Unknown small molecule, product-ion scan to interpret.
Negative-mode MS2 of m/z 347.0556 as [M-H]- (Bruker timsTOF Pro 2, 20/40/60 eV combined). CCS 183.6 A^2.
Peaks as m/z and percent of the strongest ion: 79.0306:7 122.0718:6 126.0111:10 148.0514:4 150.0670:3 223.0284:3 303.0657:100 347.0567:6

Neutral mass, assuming [M-H]-: 347.0556 + 1.0073 = 348.0629 Da.
Of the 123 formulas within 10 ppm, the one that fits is C15H13ClN4O4 (+1.0 ppm, RDBE 11).
MS2 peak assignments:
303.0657 C14H12ClN4O2-, loss of carbon dioxide (CO2)
150.0670 C7H8N3O-, loss of C8H4ClNO3
148.0514 C7H6N3O-, loss of C8H6ClNO3
126.0111 C6H5ClN-, loss of C9H7N3O4
122.0718 C6H8N3-, loss of C9H4ClNO4
79.0306 C4H3N2-, loss of C11H9ClN2O4
Which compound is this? 5-({[(2-chlorophenyl)carbamoyl]methyl}(methyl)carbamoyl)pyrazine-2-carboxylic acid, C15H13ClN4O4, SMILES CN(CC(=O)Nc1ccccc1Cl)C(=O)c1cnc(C(=O)O)cn1.
